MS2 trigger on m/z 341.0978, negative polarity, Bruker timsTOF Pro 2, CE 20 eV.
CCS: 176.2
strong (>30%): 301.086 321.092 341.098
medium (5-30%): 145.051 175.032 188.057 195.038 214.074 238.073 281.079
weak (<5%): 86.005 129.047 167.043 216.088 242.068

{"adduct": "[M-H]-", "neutral_losses": "FH (hydrogen fluoride) to 321.092", "formula": "C13H13F3N6O2", "groups": "amide, pyridine, trifluoromethyl", "smiles": "c1cc(C(=O)NC(C)C(=O)NCC(F)(F)F)cc(-n2cncn2)n1", "name": "2-{[2-(1H-1,2,4-triazol-1-yl)pyridin-4-yl]formamido}-N-(2,2,2-trifluoroethyl)propanamide"}
